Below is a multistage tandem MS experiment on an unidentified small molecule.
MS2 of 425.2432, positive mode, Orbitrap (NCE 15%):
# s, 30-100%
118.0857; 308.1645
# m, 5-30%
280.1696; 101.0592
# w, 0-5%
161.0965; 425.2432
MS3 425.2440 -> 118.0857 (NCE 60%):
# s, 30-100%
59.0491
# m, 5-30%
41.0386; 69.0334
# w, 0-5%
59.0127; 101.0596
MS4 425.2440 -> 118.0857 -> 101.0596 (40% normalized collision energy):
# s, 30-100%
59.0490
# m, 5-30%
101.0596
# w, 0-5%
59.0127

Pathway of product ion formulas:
C25H33N2O4+ -(C20H21NO2)-> C5H12NO2+ -(H3N)-> C5H9O2+
adduct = [M+H]+
formula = C25H32N2O4
smiles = c1cc(C(C)(C)C)ccc1C(=O)NC(Cc1ccccc1)C(=O)NCCCC(=O)OC
